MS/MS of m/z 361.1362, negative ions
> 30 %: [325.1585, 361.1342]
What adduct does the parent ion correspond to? [M+Cl]-. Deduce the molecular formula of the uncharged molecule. C16H26N2O3S. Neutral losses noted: ClH (hydrogen chloride) to 325.1585. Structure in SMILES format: CCC1SC(CC)C(=O)N(CC(=O)NC2CCCCC2)C1=O. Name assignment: N-cyclohexyl-2-(2,6-diethyl-3,5-dioxothiomorpholin-4-yl)acetamide. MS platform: Orbitrap ID-X. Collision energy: NCE 15/20/60 merged.
